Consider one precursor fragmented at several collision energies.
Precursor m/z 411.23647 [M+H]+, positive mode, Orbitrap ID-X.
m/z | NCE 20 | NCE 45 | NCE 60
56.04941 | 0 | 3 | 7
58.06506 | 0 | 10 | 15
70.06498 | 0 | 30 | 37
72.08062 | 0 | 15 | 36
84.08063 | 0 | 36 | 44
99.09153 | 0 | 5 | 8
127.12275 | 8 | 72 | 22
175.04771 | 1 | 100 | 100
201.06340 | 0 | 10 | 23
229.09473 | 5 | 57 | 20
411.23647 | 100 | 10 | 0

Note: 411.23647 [C21H30F3N4O+] is the top peak at low CE, replaced by 175.04771 [C7H6F3N2+] once the energy is high.
FRAGMENTS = 229.09473 C11H12F3N2+, 201.06340 C9H8F3N2+, 175.04771 C7H6F3N2+, 127.12275 C7H15N2+, 84.08063 C5H10N+, 72.08062 C4H10N+, 70.06498 C4H8N+, 58.06506 C3H8N+
FORMULA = C21H29F3N4O
SMILES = CCN1CCN(CC#CCOC2CCN(c3cc(C(F)(F)F)ccn3)CC2)CC1
